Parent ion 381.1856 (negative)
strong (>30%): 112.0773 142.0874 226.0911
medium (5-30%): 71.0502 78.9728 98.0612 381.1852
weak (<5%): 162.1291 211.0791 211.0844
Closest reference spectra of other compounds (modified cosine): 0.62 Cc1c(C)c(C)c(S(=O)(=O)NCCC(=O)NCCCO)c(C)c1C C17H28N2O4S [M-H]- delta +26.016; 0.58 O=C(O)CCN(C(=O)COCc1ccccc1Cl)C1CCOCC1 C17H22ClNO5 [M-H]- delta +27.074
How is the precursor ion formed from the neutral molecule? [M-H]-
Chemical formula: C19H30N2O4S
Assign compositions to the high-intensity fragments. 226.0911 C11H16NO2S-; 142.0874 C7H12NO2-; 112.0773 C6H10NO-
Going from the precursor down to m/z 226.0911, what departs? C8H13NO2
Which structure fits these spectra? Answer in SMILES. Cc1c(C)c(C)c(S(=O)(=O)NCCC(=O)NC2CCOC2C)c(C)c1C
Instrument: Bruker timsTOF Pro 2
Energy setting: 40 eV
CCS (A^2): 195.5
